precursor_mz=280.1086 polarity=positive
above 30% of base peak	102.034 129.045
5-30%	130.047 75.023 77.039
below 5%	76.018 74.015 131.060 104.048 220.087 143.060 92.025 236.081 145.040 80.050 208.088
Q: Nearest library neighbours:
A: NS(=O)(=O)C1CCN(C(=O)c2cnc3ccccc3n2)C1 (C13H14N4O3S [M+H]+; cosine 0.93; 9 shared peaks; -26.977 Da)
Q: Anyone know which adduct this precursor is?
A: [M+H]+
Q: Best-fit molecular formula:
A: C16H13N3O2
Q: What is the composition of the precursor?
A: C16H14N3O2+
Q: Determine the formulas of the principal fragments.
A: 129.045 C8H5N2+; 102.034 C7H4N+; 77.039 C6H5+; 76.018 C5H2N+; 75.023 C6H3+; 74.015 C6H2+
Q: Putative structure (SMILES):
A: COc1ccccc1NC(=O)c1cnc2ccccc2n1
Q: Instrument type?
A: Bruker timsTOF Pro 2
Q: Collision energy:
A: 60 eV
Q: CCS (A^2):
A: 162.4
